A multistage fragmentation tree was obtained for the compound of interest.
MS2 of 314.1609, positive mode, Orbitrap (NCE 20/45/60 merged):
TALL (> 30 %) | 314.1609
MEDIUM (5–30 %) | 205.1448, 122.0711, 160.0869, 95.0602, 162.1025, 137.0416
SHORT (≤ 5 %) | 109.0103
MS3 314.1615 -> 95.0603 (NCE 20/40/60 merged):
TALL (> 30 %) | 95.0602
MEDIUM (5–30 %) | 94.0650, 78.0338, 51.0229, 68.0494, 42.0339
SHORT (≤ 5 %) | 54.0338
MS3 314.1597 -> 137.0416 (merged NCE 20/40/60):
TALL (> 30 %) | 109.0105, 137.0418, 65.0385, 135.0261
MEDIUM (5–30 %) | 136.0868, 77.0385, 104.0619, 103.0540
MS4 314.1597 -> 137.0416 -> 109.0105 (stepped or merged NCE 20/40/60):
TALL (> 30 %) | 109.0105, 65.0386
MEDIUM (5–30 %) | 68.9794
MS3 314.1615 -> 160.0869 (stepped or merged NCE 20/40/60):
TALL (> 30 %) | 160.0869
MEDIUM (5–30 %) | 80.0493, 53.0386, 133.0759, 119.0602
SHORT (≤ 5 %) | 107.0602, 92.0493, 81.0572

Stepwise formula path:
C16H20N5O2+ -(C11H13N3O2)-> C5H7N2+
C16H20N5O2+ -(C7H10N2O2)-> C9H10N3+
Identify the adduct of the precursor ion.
[M+H]+
Determine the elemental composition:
C16H19N5O2
Candidate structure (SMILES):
O=C(c1cc(C)on1)N1CC2CN(c3ccc(C)nn3)CC2C1
